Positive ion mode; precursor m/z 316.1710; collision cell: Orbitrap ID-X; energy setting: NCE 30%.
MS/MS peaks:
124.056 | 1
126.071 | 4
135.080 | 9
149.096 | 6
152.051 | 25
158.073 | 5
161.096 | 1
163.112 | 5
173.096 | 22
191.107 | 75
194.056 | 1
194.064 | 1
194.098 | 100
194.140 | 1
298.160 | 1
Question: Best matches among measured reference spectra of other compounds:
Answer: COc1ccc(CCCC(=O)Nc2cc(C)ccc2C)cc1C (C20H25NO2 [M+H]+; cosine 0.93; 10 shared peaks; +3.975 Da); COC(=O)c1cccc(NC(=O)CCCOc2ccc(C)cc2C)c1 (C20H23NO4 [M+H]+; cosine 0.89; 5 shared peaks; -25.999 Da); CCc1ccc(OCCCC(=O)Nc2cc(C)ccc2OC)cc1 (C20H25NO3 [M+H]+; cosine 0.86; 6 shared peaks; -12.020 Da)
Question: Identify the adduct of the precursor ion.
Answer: [M+H]+
Question: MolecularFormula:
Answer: C19H22FNO2
Question: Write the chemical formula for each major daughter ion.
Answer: 194.098 C11H13FNO+; 191.107 C12H15O2+; 152.051 C8H7FNO+
Question: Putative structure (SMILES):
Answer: COc1ccc(CCCC(=O)Nc2cccc(F)c2C)c(C)c1
